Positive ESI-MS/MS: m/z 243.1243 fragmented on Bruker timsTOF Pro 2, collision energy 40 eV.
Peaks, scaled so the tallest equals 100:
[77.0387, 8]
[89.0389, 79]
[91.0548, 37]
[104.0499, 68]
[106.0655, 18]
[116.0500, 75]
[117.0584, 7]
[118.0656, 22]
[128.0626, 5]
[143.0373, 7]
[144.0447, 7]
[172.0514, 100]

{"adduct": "[M+H]+", "formula": "C13H14N4O", "smiles": "N(CC1CC1)C(=O)c1nn[nH]c1-c1ccccc1", "name": "N-(cyclopropylmethyl)-5-phenyl-1H-1,2,3-triazole-4-carboxamide"}
